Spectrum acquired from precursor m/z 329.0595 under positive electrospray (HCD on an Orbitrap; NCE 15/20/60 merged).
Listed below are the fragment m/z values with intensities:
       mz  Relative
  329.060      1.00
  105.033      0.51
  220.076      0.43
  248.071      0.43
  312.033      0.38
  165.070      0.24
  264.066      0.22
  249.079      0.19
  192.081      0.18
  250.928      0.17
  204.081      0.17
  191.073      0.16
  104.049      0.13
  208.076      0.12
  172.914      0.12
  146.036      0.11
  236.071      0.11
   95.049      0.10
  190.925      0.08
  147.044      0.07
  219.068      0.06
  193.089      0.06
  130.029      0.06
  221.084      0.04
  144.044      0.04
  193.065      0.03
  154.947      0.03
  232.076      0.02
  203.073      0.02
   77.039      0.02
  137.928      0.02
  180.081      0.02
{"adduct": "[M+H]+", "formula": "C16H12N2O4S", "smiles": "NS(=O)(=O)c1ccc(NC2=CC(=O)c3ccccc3C2=O)cc1"}
